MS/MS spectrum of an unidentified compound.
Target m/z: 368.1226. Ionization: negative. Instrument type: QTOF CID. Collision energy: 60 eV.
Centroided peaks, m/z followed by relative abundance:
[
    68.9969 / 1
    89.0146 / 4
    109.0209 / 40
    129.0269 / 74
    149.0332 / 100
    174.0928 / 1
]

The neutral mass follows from [M-H]- as 368.1226 + 1.0073 = 369.1299 Da.
96 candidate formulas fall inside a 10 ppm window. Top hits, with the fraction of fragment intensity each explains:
C15H20F5N3S +0.2 ppm, 100%
C17H18F3N3O3 -0.4 ppm, 100%
C15H23N5O2S2 +1.5 ppm, 100%
Fragment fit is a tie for C17H18F3N3O3 and C15H20F5N3S. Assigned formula C17H18F3N3O3 (-0.4 ppm, RDBE 9).
Here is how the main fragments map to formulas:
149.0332 C5H4F3N2-, loss of C12H13NO3
129.0269 C5H3F2N2-, loss of C12H14FNO3
109.0209 C5H2FN2-, loss of C12H15F2NO3
Parts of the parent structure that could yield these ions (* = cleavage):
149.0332 *n1cc(C)c(C(F)(F)F)n1
Conclusion: 2-(3-{2-methyl-2-[4-methyl-3-(trifluoromethyl)-1H-pyrazol-1-yl]propanamido}phenyl)acetic acid, C17H18F3N3O3, Cc1cn(C(C)(C)C(=O)Nc2cccc(CC(=O)O)c2)nc1C(F)(F)F.
